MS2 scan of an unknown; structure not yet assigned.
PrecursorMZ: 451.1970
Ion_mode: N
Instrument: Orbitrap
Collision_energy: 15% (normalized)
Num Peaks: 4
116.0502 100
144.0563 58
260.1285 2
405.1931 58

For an [M+HCOO]- ion, the uncharged species has mass 451.1970 - 44.9982 = 406.1988 Da.
A 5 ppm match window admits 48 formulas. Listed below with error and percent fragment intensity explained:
C18H27ClN8O -2.1 ppm, 100%
C13H24F2N10O3 -3.2 ppm, 100%
C23H26N4O3 -4.2 ppm, 100%
Equal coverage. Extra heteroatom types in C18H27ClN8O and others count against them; C23H26N4O3 stands (-4.2 ppm, RDBE 13).
Identify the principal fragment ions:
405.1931 C23H25N4O3-, loss of formic acid from the adduct (CH2O2)
144.0563 C8H6N3-, loss of C16H21NO5
116.0502 C8H6N-, loss of C16H21N3O5
Confirmed: CCOC(=O)C1=C(C)NC2=C(C(=O)CC(C)(C)C2)C1c1cn(-c2ccccc2)nn1 (C23H26N4O3).
